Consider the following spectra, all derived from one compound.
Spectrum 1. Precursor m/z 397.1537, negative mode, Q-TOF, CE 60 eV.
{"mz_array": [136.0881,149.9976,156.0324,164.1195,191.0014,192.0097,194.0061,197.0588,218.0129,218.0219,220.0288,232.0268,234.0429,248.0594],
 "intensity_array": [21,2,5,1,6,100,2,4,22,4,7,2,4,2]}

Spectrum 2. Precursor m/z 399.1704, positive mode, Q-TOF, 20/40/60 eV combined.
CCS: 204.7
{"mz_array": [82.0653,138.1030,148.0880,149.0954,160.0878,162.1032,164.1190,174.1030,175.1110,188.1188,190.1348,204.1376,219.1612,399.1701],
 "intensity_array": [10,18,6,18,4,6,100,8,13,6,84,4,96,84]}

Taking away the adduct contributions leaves 398.1610 from 397.1537 as [M-H]-; 398.1631 from 399.1704 as [M+H]+.
MolecularFormula:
C20H23ClN6O
Note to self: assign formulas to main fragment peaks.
from the [M+H]+ precursor, 219.1612 C12H19N4+, 190.1348 C11H16N3+, 164.1190 C9H14N3+, 138.1030 C7H12N3+, 82.0653 C5H8N+
Inferred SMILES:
CC(C)c1ccnc(N2CCN(Cc3nc4ccc(Cl)cc4c(=O)[nH]3)CC2)n1
